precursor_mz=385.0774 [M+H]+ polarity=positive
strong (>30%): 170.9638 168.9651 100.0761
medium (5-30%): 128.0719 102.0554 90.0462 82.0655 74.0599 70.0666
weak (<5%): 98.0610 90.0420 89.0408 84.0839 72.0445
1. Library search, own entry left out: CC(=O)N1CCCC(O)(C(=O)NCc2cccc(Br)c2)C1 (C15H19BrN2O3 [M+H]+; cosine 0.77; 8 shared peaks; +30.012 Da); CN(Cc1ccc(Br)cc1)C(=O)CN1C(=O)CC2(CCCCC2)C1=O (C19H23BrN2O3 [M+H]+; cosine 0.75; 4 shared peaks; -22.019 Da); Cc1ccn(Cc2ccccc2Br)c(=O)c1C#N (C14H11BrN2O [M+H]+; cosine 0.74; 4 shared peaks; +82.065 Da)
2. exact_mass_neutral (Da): 384.0685
3. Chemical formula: C16H21BrN2O4
4. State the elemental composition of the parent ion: C16H22BrN2O4+
5. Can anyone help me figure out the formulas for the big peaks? 168.9651 C7H6Br+; 102.0554 C4H8NO2+; 100.0761 C5H10NO+
6. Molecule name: 2-[({4-[2-(3-bromophenyl)acetyl]morpholin-2-yl}methyl)(methyl)amino]acetic acid
7. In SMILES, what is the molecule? CN(CC(=O)O)CC1CN(C(=O)Cc2cccc(Br)c2)CCO1
8. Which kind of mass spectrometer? Bruker timsTOF Pro 2
9. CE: 60 eV
10. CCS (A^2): 173.6
